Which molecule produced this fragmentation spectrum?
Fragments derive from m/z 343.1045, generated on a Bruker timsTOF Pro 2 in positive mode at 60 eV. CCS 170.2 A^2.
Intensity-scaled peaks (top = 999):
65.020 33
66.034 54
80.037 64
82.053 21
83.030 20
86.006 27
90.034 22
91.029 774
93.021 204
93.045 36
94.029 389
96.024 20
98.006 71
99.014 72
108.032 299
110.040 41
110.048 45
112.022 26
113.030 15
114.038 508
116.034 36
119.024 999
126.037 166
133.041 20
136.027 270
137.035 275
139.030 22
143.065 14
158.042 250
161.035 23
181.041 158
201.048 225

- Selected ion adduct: [M+H]+
- Monoisotopic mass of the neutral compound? 342.0962
- Determine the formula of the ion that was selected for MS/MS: C14H17F2N4O2S+
- Predicted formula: C14H16F2N4O2S
- Putative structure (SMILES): CC(CNC(=O)Nc1cccc(OCC(F)F)n1)c1nccs1
